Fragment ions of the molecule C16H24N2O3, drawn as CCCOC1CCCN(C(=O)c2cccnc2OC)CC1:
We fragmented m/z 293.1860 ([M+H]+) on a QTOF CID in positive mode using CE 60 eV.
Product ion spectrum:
- big peaks (over 30%): 78.0346 [C5H4N+], 136.0403 [C7H6NO2+]
- mid-size peaks (5 to 30%): 80.0502 [C5H6N+], 106.0296 [C6H4NO+], 108.0452 [C6H6NO+]
- small peaks (up to 5%): 93.0214 [C5H3NO+], 122.0247 [C6H4NO2+]
CCS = 167.0
